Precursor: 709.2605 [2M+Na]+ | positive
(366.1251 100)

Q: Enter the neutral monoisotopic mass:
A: 343.1354
Q: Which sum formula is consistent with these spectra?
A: C18H21N3O2S
Q: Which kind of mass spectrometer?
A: Bruker timsTOF Pro 2
Q: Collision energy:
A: 40 eV
Q: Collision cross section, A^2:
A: 268.7
